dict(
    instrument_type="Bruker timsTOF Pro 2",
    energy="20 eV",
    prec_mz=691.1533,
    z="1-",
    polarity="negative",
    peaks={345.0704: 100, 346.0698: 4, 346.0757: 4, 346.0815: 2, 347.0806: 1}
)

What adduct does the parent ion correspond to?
[2M-H]-
Neutral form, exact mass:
346.0787
What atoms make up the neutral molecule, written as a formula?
C17H15FN2O3S
